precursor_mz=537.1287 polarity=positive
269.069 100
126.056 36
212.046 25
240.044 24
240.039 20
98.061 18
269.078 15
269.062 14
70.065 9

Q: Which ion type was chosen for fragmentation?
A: [2M+H]+
Q: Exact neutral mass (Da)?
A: 268.0615
Q: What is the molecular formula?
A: C12H13ClN2O3
Q: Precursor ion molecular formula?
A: C24H27Cl2N4O6+
Q: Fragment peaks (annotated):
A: 269.069 C12H14ClN2O3+, 126.056 C6H8NO2+, 98.061 C5H8NO+
Q: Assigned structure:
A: O=C1CCC(C(=O)Nc2cc(Cl)ccc2O)CN1
Q: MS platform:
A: Bruker timsTOF Pro 2
Q: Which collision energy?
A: 20/40/60 eV combined
Q: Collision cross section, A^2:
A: 206.1
